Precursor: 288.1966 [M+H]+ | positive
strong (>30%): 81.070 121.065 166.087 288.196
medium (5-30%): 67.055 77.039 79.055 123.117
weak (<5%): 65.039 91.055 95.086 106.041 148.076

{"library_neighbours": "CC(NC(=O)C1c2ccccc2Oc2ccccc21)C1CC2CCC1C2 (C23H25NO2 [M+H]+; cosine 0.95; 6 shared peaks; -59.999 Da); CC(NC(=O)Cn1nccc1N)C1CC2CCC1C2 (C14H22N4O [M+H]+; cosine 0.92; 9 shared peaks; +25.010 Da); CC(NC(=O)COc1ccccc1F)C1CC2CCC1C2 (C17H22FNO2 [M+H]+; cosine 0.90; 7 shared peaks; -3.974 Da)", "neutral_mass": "287.1885", "candidate_formulas": "C15H26FNO3 (-1.2 ppm), C18H25NO2 (+2.8 ppm), C8H23F2N7O2 (+4.2 ppm), C13H25F4NO (+7.3 ppm), C11H22FN7O (+8.1 ppm); 9 CHNOPSFCl formulas within 10 ppm", "formula": "C18H25NO2", "fragments": "166.087 C9H12NO2+; 123.117 C9H15+; 121.065 C8H9O+; 91.055 C7H7+; 81.070 C6H9+; 79.055 C6H7+; 77.039 C6H5+; 67.055 C5H7+", "smiles": "COc1ccc(CC(=O)NC(C)C2CC3CCC2C3)cc1", "instrument": "Bruker timsTOF Pro 2", "collision_energy": "stepped 20/40/60 eV", "ccs": "174.4"}
